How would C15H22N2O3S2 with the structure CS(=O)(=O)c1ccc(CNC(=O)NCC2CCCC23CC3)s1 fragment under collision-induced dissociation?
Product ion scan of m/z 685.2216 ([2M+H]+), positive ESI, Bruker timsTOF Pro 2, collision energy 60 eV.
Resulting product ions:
247.0198;41 C8H11N2O3S2+ / 174.9890;224 C6H7O2S2+ / 126.1285;292 C8H16N+ / 113.0062;77 / 109.1018;1000 C8H13+ / 95.0856;57 C7H11+ / 81.0696;29 C6H9+ / 67.0558;27 C5H7+
CCS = 244.7
